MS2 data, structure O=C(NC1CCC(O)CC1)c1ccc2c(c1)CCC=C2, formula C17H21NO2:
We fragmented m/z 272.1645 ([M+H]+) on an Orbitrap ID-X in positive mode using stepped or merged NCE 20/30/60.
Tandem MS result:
44.013: 6 "CH2NO+",
53.038: 3 "C4H5+",
79.054: 16 "C6H7+",
81.070: 35 "C6H9+",
91.054: 34 "C7H7+",
116.062: 5 "C9H8+",
128.062: 8 "C10H8+",
129.070: 11 "C10H9+",
131.085: 73 "C10H11+",
147.080: 5,
157.065: 35 "C11H9O+",
174.091: 100 "C11H12NO+",
254.154: 2 "C17H20NO+",
272.165: 97 "C17H22NO2+"
